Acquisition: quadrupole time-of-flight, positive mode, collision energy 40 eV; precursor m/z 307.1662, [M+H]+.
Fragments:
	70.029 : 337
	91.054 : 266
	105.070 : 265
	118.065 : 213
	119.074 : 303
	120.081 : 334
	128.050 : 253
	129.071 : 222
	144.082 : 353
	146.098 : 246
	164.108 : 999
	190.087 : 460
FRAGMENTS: 190.087 C11H12NO2+; 164.108 C10H14NO+; 144.082 C10H10N+
FORMULA: C16H22N2O4
GROUPS: urea, benzene ring, morpholine
SMILES: c1cccc(C2CN(C(=O)NCC3COCCO3)CCO2)c1
